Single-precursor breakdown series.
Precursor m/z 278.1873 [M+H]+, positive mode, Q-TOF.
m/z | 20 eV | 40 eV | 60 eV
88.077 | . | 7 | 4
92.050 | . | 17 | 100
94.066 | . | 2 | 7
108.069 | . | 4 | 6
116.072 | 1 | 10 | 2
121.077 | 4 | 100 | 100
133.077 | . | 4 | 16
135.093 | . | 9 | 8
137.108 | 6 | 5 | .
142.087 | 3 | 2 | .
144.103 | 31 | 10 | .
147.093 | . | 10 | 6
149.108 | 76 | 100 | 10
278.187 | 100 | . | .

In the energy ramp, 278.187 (C15H24N3O2+) starts as the base peak and 121.077 (C7H9N2+) ends as it.
What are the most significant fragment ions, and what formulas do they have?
149.108 C9H13N2+, 147.093 C9H11N2+, 144.103 C7H14NO2+, 133.077 C8H9N2+, 121.077 C7H9N2+, 92.050 C6H6N+
Best-fit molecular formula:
C15H23N3O2
Structure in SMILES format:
CCOC(=O)CN1CCCN(c2cc(C)ccn2)CC1
